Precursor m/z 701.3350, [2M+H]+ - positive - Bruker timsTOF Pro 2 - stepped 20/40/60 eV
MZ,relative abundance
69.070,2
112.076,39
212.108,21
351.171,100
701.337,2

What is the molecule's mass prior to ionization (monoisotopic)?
350.1630
Elemental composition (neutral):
C21H22N2O3
Compound:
N-[3-(2,3-dihydro-1-benzofuran-5-yl)phenyl]-7-oxoazepane-2-carboxamide
Which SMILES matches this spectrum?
O=C1CCCCC(C(=O)Nc2cccc(-c3ccc4c(c3)CCO4)c2)N1
